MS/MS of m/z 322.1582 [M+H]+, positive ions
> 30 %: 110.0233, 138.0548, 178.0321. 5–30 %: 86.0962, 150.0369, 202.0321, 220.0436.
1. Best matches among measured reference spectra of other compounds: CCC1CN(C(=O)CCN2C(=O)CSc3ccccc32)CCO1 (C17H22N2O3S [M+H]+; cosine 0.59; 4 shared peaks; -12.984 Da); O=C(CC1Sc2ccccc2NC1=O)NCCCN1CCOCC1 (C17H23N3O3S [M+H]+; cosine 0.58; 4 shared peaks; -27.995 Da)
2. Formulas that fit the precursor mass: C16H23N3O2S (-0.5 ppm), C9H23N9S2 (-2.7 ppm), C17H24NO3P (+4.8 ppm); 16 CHNOPSFCl formulas within 5 ppm
3. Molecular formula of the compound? C16H23N3O2S
4. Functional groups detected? amide; lactam; tertiary amine; thioether; benzene ring
5. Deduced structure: Cc1ccc2c(c1)NC(=O)C(CC(=O)NCCCN(C)C)S2
6. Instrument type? Orbitrap ID-X
7. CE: NCE 60%
